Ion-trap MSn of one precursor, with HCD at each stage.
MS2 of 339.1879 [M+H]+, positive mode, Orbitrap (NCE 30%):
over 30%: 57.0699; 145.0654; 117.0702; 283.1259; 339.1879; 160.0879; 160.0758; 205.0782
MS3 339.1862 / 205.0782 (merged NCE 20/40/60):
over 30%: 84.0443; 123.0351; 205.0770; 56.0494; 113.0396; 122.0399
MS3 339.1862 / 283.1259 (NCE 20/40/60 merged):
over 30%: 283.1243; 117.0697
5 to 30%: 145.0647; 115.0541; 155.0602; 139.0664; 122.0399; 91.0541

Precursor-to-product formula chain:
C21H24FN2O+, minus C10H14 gives C11H10FN2O+
C21H24FN2O+, minus C4H8 gives C17H16FN2O+
Q: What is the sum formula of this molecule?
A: C21H23FN2O
Q: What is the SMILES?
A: CC(C)(C)c1ccc(C2CC2C(=O)NN=Cc2cccc(F)c2)cc1
